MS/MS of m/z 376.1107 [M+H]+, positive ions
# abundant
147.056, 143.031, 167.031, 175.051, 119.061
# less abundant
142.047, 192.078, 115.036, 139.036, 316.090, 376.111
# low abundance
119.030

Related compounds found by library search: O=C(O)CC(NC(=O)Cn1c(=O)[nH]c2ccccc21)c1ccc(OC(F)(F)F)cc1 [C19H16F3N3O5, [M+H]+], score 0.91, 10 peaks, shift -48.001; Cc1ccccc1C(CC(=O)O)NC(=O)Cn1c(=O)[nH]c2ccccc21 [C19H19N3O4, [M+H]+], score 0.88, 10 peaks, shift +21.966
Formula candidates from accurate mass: C18H15F2N3O4 (+1.0 ppm), C13H19ClFN7OS (-2.7 ppm), C16H20F3N3S2 (-4.4 ppm); 123 CHNOPSFCl formulas within 10 ppm
Q: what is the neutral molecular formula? C18H15F2N3O4
Double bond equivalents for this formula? 12
Proposed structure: O=C(O)CC(NC(=O)Cn1c(=O)[nH]c2ccccc21)c1ccc(F)cc1F
Which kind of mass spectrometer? Bruker timsTOF Pro 2
Which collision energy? 20/40/60 eV combined
CCS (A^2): 185.7
